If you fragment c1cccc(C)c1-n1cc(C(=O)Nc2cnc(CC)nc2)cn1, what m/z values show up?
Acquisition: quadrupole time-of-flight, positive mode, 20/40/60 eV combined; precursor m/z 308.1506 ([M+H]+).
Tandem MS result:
91.055 | 0.05 (C7H7+) / 103.055 | 0.03 / 124.088 | 0.09 (C6H10N3+) / 130.066 | 0.09 / 150.067 | 0.07 (C7H8N3O+) / 157.077 | 0.04 (C10H9N2+) / 159.058 | 0.03 / 185.072 | 0.61 (C11H9N2O+) / 308.151 | 1.00 (C17H18N5O+)
Ion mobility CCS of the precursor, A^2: 184.3
